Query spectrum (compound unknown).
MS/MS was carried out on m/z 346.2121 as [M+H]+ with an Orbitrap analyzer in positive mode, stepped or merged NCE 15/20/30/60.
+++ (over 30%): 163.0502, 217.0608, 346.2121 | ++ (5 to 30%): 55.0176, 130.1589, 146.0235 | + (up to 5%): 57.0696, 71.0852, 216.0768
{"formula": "C19H27N3O3", "smiles": "CCCCC(CC)CNC(=O)CCn1c(=O)[nH]c2ccccc2c1=O"}
